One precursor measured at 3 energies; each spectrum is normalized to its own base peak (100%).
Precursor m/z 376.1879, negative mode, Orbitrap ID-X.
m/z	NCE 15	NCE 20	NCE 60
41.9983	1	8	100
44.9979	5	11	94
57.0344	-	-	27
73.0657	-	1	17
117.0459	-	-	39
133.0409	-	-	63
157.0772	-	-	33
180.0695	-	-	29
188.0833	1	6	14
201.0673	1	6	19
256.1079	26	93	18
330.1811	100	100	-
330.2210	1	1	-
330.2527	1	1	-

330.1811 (C18H24N3O3-) dominates at low energy and 41.9983 (CNO-) at high energy.
{"adduct": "[M+HCOO]-", "fragments": "330.1811 C18H24N3O3-, 256.1079 C14H14N3O2-, 201.0673 C11H9N2O2-, 188.0833 C10H10N3O-, 157.0772 C10H9N2-, 133.0409 C7H5N2O-, 117.0459 C7H5N2-, 73.0657 C4H9O-", "formula": "C18H25N3O3", "smiles": "CC(C)(C)OC(=O)N1CC(Nc2ccccc2NC(=O)C2CC2)C1"}
